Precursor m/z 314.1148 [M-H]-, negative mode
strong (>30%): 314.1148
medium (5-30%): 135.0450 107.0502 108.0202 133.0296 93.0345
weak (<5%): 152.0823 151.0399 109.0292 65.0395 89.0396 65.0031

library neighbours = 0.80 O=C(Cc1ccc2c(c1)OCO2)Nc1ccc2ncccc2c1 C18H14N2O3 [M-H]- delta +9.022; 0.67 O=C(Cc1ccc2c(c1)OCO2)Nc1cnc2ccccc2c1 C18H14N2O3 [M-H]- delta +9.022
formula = C16H17N3O4
precursor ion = C16H16N3O4-
smiles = O=C(Cc1ccc2c(c1)OCO2)Nc1cnn(C2CCOC2)c1
instrument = Orbitrap ID-X
collision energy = stepped or merged NCE 20/30/60
